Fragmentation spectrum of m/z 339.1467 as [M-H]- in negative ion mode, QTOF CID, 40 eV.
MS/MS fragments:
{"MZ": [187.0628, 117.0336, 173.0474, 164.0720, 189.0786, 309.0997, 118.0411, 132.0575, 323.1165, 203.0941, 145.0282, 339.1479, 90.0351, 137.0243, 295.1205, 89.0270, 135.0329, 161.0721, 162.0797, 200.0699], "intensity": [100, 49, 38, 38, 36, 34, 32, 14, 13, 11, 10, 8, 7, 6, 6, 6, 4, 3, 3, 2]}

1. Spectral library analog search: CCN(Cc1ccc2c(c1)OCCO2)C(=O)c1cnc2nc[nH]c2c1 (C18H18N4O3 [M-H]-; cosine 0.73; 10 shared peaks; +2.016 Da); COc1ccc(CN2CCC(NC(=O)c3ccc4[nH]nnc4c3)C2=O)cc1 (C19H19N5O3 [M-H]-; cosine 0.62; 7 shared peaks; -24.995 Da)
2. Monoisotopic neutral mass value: 340.1535
3. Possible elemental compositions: C18H20N4O3 (+1.3 ppm), C12H26Cl2N6O (-1.6 ppm), C18H23ClF2N2 (+6.4 ppm); 51 CHNOPSFCl formulas within 10 ppm
4. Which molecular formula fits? C18H20N4O3
5. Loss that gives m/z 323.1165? CH4
6. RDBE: 11
7. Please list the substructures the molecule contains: amide, methoxy, benzene ring
8. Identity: N-[(3,4-dimethoxyphenyl)methyl]-N-ethyl-1H-1,2,3-benzotriazole-5-carboxamide
9. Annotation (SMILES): C(C)N(Cc1ccc(OC)c(OC)c1)C(=O)c1ccc2[nH]nnc2c1
